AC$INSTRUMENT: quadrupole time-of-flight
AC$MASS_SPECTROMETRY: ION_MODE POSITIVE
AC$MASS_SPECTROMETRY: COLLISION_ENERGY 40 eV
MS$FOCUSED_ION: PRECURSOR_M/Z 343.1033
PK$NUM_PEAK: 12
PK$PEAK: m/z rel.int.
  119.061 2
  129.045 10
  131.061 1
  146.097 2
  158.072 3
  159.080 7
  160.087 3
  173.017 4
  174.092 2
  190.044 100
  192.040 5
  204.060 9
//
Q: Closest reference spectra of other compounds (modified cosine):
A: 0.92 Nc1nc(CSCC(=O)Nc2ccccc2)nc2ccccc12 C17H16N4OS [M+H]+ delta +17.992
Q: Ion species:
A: [M+H]+
Q: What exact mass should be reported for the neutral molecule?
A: 342.0951
Q: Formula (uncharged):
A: C17H15FN4OS
Q: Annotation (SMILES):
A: Nc1nc(CSCC(=O)Nc2cccc(F)c2)nc2ccccc12
Q: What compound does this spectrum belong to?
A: 2-{[(4-aminoquinazolin-2-yl)methyl]sulfanyl}-N-(3-fluorophenyl)acetamide
